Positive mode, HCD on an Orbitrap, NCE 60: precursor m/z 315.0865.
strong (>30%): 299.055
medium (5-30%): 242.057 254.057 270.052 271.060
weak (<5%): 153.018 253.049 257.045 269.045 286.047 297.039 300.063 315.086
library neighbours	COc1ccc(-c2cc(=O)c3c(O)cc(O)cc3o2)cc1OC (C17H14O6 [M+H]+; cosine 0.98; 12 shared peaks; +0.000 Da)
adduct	[M+H]+
candidate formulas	C17H14O6 (+0.6 ppm), C11H7FN10O (+1.2 ppm), C15H16F2O3S (+1.3 ppm), C10H14N6O4S (-1.6 ppm); 35 CHNOPSFCl formulas within 5 ppm
formula	C17H14O6
precursor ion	C17H15O6+
diagnostic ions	153.018 = flavonoid A-ring RDA ion (1,3A+)
np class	Shikimates and Phenylpropanoids > Flavonoids > Flavones
name	Velutin
smiles	COc1cc(O)c2c(=O)cc(-c3ccc(O)c(OC)c3)oc2c1
reported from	Lethedon tannensis, Artemisia gmelinii, Vernonanthura nudiflora, Chromolaena meridensis and others
